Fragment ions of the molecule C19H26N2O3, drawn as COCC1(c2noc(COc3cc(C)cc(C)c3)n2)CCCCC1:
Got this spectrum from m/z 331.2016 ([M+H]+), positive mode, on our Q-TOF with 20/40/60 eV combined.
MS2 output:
77.039; 273 [C6H5+]
79.055; 220 [C6H7+]
91.055; 241 [C7H7+]
93.070; 328 [C7H9+]
95.086; 664 [C7H11+]
103.055; 128 [C8H7+]
105.070; 572 [C8H9+]
120.081; 158
125.096; 833 [C8H13O+]
135.081; 359 [C9H11O+]
153.103; 534 [C8H13N2O+]
167.082; 135 [C8H11N2O2+]
167.118; 165 [C9H15N2O+]
169.134; 890 [C9H17N2O+]
170.129; 145
181.134; 211 [C10H17N2O+]
195.113; 690 [C10H15N2O2+]
210.136; 135 [C11H18N2O2+]
331.202; 1000 [C19H27N2O3+]
